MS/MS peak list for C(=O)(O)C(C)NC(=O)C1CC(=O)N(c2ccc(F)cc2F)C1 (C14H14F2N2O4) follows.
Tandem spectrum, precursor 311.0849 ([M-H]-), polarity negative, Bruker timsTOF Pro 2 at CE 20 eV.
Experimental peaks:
High (> 30 %) | 311.085 [C14H13F2N2O4-]; 182.046 [C8H8NO4-]; 170.046 [C7H8NO4-]; 138.056 [C7H8NO2-]
Mid (5–30 %) | 239.063; 126.056 [C6H8NO2-]; 88.040 [C3H6NO2-]
CCS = 181.5
